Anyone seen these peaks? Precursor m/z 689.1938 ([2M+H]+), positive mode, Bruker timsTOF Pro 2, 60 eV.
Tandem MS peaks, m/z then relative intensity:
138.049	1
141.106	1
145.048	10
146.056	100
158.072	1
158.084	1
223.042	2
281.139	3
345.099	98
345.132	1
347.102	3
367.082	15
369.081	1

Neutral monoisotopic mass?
344.0939
Proposed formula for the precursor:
C30H37Cl2F2N4O8+
What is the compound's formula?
C15H18ClFN2O4
Calculate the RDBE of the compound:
7
Please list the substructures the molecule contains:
amide; methoxy; benzene ring; pyrrolidine; aryl fluoride; aryl chloride
Exam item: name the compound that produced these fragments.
1-[2-(4-chloro-3-fluorophenoxy)acetyl]-2-(methoxymethyl)pyrrolidine-2-carboxamide
SMILES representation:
COCC1(C(N)=O)CCCN1C(=O)COc1ccc(Cl)c(F)c1
